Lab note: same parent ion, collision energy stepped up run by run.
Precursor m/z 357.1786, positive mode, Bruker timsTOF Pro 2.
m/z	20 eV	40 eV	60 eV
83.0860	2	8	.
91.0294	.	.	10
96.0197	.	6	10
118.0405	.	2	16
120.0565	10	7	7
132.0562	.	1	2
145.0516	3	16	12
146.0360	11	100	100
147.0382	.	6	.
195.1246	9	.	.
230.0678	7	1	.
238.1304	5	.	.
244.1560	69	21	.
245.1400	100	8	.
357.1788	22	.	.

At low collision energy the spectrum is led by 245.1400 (C13H17N4O+); at high energy, 146.0360 (C7H4N3O+) takes over.
{"adduct": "[M+H]+", "formula": "C16H20N8O2", "smiles": "CC(C)C(CCNC(=O)c1c[nH]nn1)NC(=O)c1cnc2cccnn12"}
